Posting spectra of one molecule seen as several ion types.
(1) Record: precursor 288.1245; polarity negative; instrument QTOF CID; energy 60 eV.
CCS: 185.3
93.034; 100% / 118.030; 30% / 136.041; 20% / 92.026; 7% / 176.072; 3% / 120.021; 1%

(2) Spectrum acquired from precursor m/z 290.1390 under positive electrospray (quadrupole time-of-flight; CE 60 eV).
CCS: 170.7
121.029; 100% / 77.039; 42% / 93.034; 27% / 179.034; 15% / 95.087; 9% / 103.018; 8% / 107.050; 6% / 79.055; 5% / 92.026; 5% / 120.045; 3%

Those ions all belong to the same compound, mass 289.1318 from 288.1245 as [M-H]-, 289.1317 from 290.1390 as [M+H]+.
1. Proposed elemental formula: C16H19NO4
2. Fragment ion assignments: from the [M+H]+ precursor, 179.034 C9H7O4+; 121.029 C7H5O2+; 95.087 C7H11+; 93.034 C6H5O+; 77.039 C6H5+
3. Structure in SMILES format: CC1(NC(=O)c2ccc(OCC(=O)O)cc2)CC=CCC1
